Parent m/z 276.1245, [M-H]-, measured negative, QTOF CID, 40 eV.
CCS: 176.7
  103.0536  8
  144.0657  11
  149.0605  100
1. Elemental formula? C15H19NO4
2. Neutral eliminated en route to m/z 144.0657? C9H8O
3. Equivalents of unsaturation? 7
4. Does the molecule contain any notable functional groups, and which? carboxylic acid; amide; benzene ring; morpholine
5. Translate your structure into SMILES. O=C(O)CC1CN(C(=O)CCc2ccccc2)CCO1
